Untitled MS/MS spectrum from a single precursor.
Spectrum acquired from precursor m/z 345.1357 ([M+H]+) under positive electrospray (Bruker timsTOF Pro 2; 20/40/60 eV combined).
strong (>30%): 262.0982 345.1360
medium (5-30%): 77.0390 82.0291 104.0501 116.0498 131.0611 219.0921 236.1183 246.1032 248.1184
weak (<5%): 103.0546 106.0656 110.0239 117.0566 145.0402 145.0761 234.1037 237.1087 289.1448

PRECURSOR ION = C20H17N4O2+
DIAGNOSTIC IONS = 77.0390 = phenyl
FORMULA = C20H16N4O2
SMILES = Cc1cc(C(=O)Nc2cc(-c3ccccc3)nn2-c2ccccc2)on1
